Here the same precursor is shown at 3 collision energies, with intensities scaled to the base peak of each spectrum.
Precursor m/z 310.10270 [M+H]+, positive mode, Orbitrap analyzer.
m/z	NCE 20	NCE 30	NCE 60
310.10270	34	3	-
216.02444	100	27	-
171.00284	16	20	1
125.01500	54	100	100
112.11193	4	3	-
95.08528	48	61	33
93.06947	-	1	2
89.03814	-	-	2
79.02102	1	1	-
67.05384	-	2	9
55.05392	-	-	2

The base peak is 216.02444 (C9H11ClNOS+) when the collision energy is low and 125.01500 (C7H6Cl+) when it is high.
Question: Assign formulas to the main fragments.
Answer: 216.02444 C9H11ClNOS+, 171.00284 C8H8ClS+, 125.01500 C7H6Cl+, 95.08528 C7H11+
Question: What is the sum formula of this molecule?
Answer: C16H20ClNOS
Question: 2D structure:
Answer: O=C(CSCc1ccccc1Cl)NC1CC2CCC1C2
Question: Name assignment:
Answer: N-bicyclo[2.2.1]hept-2-yl-2-[(2-chlorobenzyl)sulfanyl]acetamide
